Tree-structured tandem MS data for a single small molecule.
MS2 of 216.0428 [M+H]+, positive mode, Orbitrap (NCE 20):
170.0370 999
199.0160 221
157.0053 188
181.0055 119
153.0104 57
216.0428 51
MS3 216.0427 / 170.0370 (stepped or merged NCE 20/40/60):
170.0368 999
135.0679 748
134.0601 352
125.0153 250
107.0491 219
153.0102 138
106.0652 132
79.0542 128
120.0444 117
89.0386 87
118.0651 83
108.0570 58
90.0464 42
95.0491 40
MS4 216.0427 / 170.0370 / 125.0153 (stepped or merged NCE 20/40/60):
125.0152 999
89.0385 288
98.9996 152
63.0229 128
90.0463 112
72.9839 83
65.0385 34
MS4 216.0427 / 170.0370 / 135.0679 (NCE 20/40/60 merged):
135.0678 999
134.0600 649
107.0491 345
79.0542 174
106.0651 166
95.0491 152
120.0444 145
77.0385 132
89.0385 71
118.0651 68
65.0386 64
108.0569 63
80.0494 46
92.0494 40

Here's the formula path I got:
C9H11ClNO3+, minus CH2O2 gives C8H9ClNO+, minus CH3NO gives C7H6Cl+
C9H11ClNO3+, minus CH2O2 gives C8H9ClNO+, minus Cl gives C8H9NO+
Formula	C9H10ClNO3
Smiles	C(N)(Cc1ccc(O)c(Cl)c1)C(=O)O
Name	3-Chloro-L-tyrosine
